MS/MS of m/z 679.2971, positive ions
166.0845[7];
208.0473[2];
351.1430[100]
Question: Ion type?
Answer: [2M+Na]+
Question: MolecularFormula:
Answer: C17H20N4O3
Question: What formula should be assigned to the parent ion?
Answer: C34H40N8NaO6+
Question: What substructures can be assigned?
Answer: ester, methoxy, urea, benzene ring, piperidine, pyrazole
Question: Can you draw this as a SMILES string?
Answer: c1cccc(-n2ccc(NC(=O)N3CCCC(C(=O)OC)C3)n2)c1
Question: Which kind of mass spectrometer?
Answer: Bruker timsTOF Pro 2
Question: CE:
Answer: stepped 20/40/60 eV
Question: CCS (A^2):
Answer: 252.8
